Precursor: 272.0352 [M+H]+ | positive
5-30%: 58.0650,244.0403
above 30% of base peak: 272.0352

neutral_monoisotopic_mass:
271.0279
Possible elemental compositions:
C11H11Cl2N3O (0.0 ppm), C6H8ClF2N5O3 (-1.7 ppm), C7H12ClFN3O3P (-3.5 ppm), C9H6F5NO3 (+4.2 ppm); 19 CHNOPSFCl formulas within 5 ppm
Give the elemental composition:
C11H11Cl2N3O
What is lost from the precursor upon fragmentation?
CO (carbon monoxide) to 244.0403
Structure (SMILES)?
O=C1Nc2cc(Cl)c(Cl)cc2N2CCNCC12
Known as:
(Rac)-WAY-161503
Instrument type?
Orbitrap ID-X
Collision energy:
15% (normalized)
